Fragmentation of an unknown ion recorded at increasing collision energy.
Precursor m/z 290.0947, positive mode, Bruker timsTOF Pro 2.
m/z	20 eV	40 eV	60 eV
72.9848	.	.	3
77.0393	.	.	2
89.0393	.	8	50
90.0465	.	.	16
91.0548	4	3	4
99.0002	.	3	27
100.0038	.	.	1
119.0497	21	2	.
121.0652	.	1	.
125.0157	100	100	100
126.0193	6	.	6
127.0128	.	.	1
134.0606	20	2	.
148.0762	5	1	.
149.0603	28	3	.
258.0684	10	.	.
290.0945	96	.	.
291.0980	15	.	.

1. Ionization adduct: [M+H]+
2. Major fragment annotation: 149.0603 C9H9O2+; 134.0606 C8H8NO+; 125.0157 C7H6Cl+; 119.0497 C8H7O+; 89.0393 C7H5+
3. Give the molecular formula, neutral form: C16H16ClNO2
4. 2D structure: COCc1cccc(C(=O)NCc2cccc(Cl)c2)c1
